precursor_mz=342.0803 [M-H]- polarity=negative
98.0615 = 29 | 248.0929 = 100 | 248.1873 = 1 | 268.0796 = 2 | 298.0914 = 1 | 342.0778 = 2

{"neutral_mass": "343.0867", "formula": "C15H15F2NO6", "fragments": "248.0929 C13H14NO4-, 98.0615 C5H8NO-", "smiles": "CN(Cc1cc2c(cc1OC(F)F)OCO2)C(=O)C1(C(=O)O)CC1", "instrument": "Bruker timsTOF Pro 2", "collision_energy": "20 eV", "ccs": "174.9"}
